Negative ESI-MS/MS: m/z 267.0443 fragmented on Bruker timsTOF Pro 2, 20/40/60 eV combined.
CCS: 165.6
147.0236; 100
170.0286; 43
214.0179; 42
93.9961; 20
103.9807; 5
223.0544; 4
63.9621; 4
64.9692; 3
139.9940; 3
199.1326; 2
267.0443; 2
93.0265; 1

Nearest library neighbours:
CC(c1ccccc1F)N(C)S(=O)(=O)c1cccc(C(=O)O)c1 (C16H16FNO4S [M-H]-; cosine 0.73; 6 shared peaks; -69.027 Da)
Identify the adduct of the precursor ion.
[M-H]-
Molecular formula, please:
C11H12N2O4S
Major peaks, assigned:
223.0544 C10H11N2O2S-; 214.0179 C8H8NO4S-; 170.0286 C7H8NO2S-; 147.0236 C4H7N2O2S-; 103.9807 C2H2NO2S-; 93.9961 CH4NO2S-; 64.9692 HO2S-; 63.9621 O2S-
Elucidated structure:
CN(CCC#N)S(=O)(=O)c1cccc(C(=O)O)c1
